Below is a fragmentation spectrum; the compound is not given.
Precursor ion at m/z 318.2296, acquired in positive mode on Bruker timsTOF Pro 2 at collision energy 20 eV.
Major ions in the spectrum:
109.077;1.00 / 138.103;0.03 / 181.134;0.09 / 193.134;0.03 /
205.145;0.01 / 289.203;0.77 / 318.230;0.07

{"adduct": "[M+H]+", "formula": "C17H27N5O", "groups": "secondary amine, pyrazole", "smiles": "CCn1nccc1C1OCCCC1CNCc1c(C)cnn1C"}
